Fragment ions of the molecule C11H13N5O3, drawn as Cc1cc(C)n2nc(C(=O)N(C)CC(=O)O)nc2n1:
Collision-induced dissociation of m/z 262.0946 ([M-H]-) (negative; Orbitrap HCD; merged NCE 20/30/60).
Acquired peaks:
41.014 = 3, 66.009 = 55, 105.045 = 13, 147.067 = 100, 218.104 = 9, 262.094 = 10
